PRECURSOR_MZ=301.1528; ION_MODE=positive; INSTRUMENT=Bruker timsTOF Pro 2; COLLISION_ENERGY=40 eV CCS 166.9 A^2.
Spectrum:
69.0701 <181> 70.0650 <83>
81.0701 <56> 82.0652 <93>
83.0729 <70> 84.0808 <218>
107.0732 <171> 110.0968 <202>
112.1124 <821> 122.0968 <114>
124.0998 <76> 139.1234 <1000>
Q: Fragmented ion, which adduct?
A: [M+H]+
Q: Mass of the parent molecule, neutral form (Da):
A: 300.1449
Q: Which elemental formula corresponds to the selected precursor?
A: C15H20F3N2O+
Q: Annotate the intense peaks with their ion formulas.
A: 139.1234 C8H15N2+; 112.1124 C7H14N+; 110.0968 C7H12N+; 84.0808 C5H10N+; 69.0701 C5H9+
Q: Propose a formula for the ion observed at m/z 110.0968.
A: C7H12N+
Q: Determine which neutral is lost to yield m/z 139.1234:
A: C7H5F3O
Q: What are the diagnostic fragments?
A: 84.0808 = tetrahydropyridinium (piperidine type)
Q: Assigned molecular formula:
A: C15H19F3N2O
Q: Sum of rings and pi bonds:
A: 6
Q: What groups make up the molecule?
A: amide; tertiary amine; benzene ring; piperidine; aryl fluoride
Q: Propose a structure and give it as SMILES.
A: CC1CN(C)CCC1NC(=O)C(F)(F)c1ccc(F)cc1
